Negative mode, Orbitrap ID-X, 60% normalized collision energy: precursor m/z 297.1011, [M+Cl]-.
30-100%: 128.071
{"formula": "C14H18N2O3", "smiles": "Cc1cccc(NC(=O)N2CCCC(C(=O)O)C2)c1"}
